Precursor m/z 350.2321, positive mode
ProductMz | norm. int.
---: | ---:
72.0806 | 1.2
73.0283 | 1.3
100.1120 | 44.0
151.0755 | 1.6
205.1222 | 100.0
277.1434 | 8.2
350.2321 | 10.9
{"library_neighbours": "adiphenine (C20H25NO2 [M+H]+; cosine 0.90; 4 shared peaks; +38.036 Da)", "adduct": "[M+H]+", "candidate_formulas": "C20H31NO4 (-1.4 ppm), C14H32N5O3P (+1.6 ppm), C21H32FNS (+2.5 ppm), C13H31N7O2S (-3.4 ppm); 9 CHNOPSFCl formulas within 5 ppm", "formula": "C20H31NO4", "groups": "ester; methoxy; tertiary amine; benzene ring", "smiles": "CCN(CC)CCOC(=O)C1(c2ccc(OC)c(OC)c2)CCCC1", "instrument": "Orbitrap ID-X", "collision_energy": "NCE 30%"}
